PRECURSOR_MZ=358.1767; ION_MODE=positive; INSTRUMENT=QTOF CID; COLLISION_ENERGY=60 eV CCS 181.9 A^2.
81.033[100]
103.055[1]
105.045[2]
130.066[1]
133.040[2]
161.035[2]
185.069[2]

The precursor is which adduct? [M+H]+. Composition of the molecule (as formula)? C19H23N3O4. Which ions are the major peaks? 81.033 C5H5O+. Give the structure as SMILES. CCCc1noc2nc(C)cc(C(=O)N(CCOC)Cc3ccco3)c12.
